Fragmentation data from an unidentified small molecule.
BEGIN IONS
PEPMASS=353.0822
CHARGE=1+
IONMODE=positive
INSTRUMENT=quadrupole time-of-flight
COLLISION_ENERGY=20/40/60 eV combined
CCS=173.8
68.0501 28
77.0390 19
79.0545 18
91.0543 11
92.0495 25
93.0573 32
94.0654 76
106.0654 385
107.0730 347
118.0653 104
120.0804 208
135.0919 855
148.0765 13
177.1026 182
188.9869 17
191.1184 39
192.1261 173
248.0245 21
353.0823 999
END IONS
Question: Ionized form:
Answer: [M+H]+
Question: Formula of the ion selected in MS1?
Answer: C17H19Cl2N2O2+
Question: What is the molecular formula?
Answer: C17H18Cl2N2O2
Question: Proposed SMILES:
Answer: Cc1ccncc1CN(C)C(=O)C(C)Oc1cccc(Cl)c1Cl
